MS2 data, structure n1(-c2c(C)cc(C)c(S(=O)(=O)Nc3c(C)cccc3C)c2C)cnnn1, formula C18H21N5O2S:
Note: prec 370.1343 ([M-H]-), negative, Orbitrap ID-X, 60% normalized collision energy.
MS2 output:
(41.0140 3)
(63.9617 11)
(120.0809 16)
(130.0652 2)
(157.0760 4)
(158.0836 100)
(159.0551 2)
(159.0915 13)
(173.0707 16)
(248.1175 3)
